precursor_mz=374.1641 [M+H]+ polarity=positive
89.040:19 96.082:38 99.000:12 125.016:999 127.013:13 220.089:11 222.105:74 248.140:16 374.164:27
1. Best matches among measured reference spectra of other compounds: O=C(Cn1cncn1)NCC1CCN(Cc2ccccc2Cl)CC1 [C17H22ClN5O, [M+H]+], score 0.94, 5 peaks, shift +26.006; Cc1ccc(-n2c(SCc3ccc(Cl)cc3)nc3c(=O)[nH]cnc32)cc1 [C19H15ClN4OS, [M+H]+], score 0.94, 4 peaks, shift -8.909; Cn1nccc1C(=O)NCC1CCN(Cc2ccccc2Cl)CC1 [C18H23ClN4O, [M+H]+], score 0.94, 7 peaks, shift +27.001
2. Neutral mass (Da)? 373.1557
3. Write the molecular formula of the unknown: C20H24ClN3O2
4. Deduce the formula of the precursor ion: C20H25ClN3O2+
5. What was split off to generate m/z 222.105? C7H8N2O2
6. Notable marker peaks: 125.016 = chlorobenzyl
7. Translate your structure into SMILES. O=C(NCC1CCN(Cc2ccccc2Cl)CC1)c1cc(C2CC2)no1
8. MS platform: Bruker timsTOF Pro 2
9. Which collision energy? 40 eV
10. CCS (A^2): 195.6
